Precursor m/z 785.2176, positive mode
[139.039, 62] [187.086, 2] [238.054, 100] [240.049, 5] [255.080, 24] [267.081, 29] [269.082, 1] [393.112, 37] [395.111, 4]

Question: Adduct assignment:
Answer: [2M+H]+
Question: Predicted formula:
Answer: C18H20N2O6S
Question: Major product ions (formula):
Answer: 255.080 C11H15N2O3S+, 238.054 C11H12NO3S+, 139.039 C7H7O3+
Question: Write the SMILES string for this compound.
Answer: Cc1oc(CNC(=O)c2ccc3c(c2)CC(C)N3S(C)(=O)=O)cc1C(=O)O
Question: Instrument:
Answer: Bruker timsTOF Pro 2
Question: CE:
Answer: 40 eV
Question: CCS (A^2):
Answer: 262.2
